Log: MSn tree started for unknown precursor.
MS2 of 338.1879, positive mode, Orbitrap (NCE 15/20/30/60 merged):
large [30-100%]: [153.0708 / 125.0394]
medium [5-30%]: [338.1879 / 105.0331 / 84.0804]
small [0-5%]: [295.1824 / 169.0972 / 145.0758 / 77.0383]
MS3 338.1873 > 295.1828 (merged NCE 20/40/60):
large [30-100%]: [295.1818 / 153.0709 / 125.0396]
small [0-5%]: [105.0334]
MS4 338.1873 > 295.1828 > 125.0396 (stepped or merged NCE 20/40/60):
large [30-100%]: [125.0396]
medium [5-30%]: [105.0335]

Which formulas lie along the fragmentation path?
C17H25FN3O3+ -(CHNO)-> C16H24FN2O2+ -(C9H18N2O)-> C7H6FO+
adduct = [M+H]+
formula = C17H24FN3O3
smiles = C(C)Oc1ccc(CNC(=O)N2CCCC(C(=O)NC)C2)cc1F
